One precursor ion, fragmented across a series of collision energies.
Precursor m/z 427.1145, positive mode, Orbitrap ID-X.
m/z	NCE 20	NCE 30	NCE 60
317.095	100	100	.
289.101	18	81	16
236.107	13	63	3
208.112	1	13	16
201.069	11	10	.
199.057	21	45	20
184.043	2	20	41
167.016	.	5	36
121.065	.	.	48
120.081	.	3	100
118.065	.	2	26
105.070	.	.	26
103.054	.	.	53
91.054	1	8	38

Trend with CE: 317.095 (C16H17N2O3S+) dominant early, 120.081 (C8H10N+) dominant late.
What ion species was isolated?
[M+H]+
What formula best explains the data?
C22H22N2O3S2
Classification:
Benzenesulfonamides
Top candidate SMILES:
NS(=O)(=O)c1ccc(CCNC(=O)C(Sc2ccccc2)c2ccccc2)cc1
